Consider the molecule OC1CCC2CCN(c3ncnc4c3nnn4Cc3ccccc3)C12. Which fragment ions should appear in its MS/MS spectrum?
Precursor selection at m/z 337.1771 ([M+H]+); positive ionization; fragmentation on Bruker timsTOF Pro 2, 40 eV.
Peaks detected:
**Intense (> 30 %)** 91.0548 [C7H7+]
**Moderate (5–30 %)** 319.1668 [C18H19N6+], 337.1768 [C18H21N6O+], 239.1040 [C12H11N6+], 291.1610
**Faint (≤ 5 %)** 227.1045 [C11H11N6+], 93.0706 [C7H9+]
